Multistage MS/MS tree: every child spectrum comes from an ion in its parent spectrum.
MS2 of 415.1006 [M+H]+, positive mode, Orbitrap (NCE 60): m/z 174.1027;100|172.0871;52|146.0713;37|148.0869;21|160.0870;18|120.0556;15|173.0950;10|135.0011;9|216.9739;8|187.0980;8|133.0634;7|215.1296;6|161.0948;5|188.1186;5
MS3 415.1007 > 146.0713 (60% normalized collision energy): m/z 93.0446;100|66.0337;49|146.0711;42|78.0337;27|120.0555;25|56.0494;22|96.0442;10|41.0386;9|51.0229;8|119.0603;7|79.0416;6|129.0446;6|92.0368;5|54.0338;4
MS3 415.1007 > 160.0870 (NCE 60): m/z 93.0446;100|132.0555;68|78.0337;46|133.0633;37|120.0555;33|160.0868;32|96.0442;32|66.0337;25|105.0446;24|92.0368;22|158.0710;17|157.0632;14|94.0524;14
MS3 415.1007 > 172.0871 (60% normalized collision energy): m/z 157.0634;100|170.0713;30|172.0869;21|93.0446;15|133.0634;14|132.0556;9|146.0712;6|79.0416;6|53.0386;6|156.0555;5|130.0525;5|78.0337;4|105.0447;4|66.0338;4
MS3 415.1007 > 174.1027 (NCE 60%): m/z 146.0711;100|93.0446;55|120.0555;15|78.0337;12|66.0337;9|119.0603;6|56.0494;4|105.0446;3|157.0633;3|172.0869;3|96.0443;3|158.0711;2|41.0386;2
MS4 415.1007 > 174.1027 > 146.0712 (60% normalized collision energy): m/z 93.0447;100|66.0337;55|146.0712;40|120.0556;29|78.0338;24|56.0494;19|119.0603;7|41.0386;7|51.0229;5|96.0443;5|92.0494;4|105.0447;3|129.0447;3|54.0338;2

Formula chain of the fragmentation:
C18H19N6O2S2+ -(C10H11N3O2S2)-> C8H8N3+
C18H19N6O2S2+ -(C9H9N3O2S2)-> C9H10N3+
C18H19N6O2S2+ -(C8H9N3O2S2)-> C10H10N3+
C18H19N6O2S2+ -(C8H7N3O2S2)-> C10H12N3+ -(C2H4)-> C8H8N3+
Write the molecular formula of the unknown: C18H18N6O2S2. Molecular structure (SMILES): CCn1c(C2CCN(S(=O)(=O)c3cccc4nsnc34)C2)nc2cccnc21. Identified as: 4-[(3-{3-ETHYL-3H-IMIDAZO[4,5-B]PYRIDIN-2-YL}PYRROLIDIN-1-YL)SULFONYL]-2,1,3-BENZOTHIADIAZOLE.
